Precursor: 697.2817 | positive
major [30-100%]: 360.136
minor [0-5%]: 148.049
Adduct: [2M+Na]+
Neutral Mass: 337.1460
Formula: C16H23N3O3S
Smiles: CCc1noc(CN(C)S(=O)(=O)c2c(C)c(C)cc(C)c2C)n1
Instrument: Bruker timsTOF Pro 2
Collision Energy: 20/40/60 eV combined
Ccs: 256.7
